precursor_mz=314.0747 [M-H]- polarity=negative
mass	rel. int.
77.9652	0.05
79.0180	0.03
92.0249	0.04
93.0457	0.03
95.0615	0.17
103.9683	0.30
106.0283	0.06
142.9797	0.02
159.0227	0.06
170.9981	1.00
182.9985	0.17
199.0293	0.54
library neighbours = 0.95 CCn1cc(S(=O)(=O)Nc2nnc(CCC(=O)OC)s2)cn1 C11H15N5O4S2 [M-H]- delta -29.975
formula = C11H17N5O2S2
fragments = 159.0227 C5H7N2O2S-; 95.0615 C5H7N2-; 77.9652 NO2S-
groups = sulfonamide; pyrazole
smiles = CCn1cc(S(=O)(=O)Nc2nnc(C(C)(C)C)s2)cn1
instrument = Bruker timsTOF Pro 2
collision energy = 60 eV
ccs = 174.4
